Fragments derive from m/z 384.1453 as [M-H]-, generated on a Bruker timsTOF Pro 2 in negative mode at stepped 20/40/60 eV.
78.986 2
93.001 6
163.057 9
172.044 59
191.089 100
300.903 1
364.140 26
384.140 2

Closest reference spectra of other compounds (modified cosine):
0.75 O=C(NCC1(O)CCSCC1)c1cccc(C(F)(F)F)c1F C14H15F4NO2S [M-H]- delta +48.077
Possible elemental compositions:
C19H25F2NO3S (+0.7 ppm), C14H29ClFN5S2 (-2.9 ppm), C16H25Cl2N7 (-5.9 ppm); 89 CHNOPSFCl formulas within 10 ppm
Suggest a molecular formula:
C19H25F2NO3S
Q: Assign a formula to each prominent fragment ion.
364.140 C19H23FNO3S-; 172.044 C7H10NO2S-; 93.001 C2H5O2S-
Which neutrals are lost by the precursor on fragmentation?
FH (hydrogen fluoride) to 364.140
Elucidated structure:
O=C(CC1CCCS(=O)(=O)C1)NC1(c2ccc(F)cc2F)CCCCC1
